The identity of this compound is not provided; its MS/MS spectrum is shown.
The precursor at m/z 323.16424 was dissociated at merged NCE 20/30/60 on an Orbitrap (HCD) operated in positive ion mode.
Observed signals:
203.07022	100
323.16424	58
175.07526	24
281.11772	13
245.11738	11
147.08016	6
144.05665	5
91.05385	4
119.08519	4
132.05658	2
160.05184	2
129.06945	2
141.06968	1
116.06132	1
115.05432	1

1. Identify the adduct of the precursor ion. [M+H]+
2. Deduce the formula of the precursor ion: C21H23O3+
3. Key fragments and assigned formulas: 281.11772 C18H17O3+; 245.11738 C15H17O3+; 203.07022 C12H11O3+; 175.07526 C11H11O2+; 147.08016 C10H11O+
4. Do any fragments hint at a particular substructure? 91.05385 = benzyl/tropylium
5. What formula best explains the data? C21H22O3
6. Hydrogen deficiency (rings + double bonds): 11
7. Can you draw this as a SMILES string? Cc1c(Cc2ccccc2)c(=O)oc2c(C)c(OC(C)C)ccc12
8. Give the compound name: 3-benzyl-7-isopropoxy-4,8-dimethyl-2H-chromen-2-one
